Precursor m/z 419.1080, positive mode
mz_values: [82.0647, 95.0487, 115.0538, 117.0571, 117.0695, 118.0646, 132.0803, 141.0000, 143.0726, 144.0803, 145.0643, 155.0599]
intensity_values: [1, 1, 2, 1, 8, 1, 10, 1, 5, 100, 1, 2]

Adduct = [M+H]+
Formula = C20H22N2O4S2
Smiles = C(Cc1c[nH]c2ccccc12)NC1CS(=O)(=O)CC1S(=O)(=O)c1ccccc1
Instrument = Orbitrap ID-X
Collision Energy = NCE 60
